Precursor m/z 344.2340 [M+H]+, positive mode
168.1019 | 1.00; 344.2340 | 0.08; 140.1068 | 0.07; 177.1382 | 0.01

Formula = C20H29N3O2
Fragments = 168.1019 C9H14NO2+; 140.1068 C8H14NO+
Groups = amide; lactam; pyridine
Smiles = O=C1CCCCCCN1CC(=O)N1CCCCCC1c1ccncc1
Instrument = Orbitrap ID-X
Collision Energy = NCE 20%
